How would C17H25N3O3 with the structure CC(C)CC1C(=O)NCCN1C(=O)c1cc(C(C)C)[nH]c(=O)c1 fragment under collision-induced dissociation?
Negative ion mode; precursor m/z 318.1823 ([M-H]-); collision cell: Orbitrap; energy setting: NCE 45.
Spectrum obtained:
318.182,0.29
290.187,0.06
275.176,0.07
260.104,0.05
249.161,0.04
247.145,0.05
205.098,0.04
190.087,0.03
179.082,0.05
164.071,0.04
162.092,0.03
153.103,0.03
136.076,1.00
135.068,0.07
108.081,0.09
41.998,0.89
